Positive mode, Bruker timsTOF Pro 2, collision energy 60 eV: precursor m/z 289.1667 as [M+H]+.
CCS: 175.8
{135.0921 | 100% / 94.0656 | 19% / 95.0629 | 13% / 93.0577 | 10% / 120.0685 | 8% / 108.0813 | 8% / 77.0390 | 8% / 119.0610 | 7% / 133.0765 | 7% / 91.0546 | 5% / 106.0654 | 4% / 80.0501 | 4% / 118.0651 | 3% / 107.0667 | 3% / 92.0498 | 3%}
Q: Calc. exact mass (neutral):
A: 288.1586
Q: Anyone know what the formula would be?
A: C15H20N4O2
Q: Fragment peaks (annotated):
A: 135.0921 C8H11N2+; 133.0765 C8H9N2+; 120.0685 C7H8N2+; 119.0610 C7H7N2+; 108.0813 C7H10N+; 106.0654 C7H8N+; 94.0656 C6H8N+; 93.0577 C6H7N+
Q: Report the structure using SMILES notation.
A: Cn1ncc2c1CC(C(=O)N1CC(=O)N(C3CC3)C1)CC2
